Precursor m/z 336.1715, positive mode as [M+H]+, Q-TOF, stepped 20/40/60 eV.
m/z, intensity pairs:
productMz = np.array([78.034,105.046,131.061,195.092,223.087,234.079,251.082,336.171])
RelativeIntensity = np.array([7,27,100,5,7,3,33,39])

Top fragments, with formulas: 251.082 C15H11N2O2+; 131.061 C8H7N2+; 78.034 C5H4N+. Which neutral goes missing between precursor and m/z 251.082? C5H11N. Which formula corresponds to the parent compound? C20H21N3O2. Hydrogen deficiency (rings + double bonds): 12. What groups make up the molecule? amide; benzene ring; pyridine; imidazole. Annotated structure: CCN(C(=O)c1cccc(OCc2cn3ccccc3n2)c1)C1CC1.
